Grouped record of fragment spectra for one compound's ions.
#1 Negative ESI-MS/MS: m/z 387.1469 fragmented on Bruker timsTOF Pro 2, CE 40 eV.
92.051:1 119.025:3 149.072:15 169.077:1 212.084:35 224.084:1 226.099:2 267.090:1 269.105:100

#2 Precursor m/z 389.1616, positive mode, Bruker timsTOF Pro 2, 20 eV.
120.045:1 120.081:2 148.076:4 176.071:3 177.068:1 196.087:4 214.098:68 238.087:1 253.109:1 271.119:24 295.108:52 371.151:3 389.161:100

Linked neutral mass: 388.1542 from 387.1469 as [M-H]-; 388.1543 from 389.1616 as [M+H]+
Assigned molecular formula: C22H20N4O3. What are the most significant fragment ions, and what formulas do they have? from the [M-H]- precursor, 269.105 C14H13N4O2-; 212.084 C12H10N3O-; 149.072 C8H9N2O-; 119.025 C6H3N2O-. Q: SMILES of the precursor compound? O=C(Cc1ccccc1)NCC(=O)Nc1cccc(C(=O)Nc2ccccn2)c1.
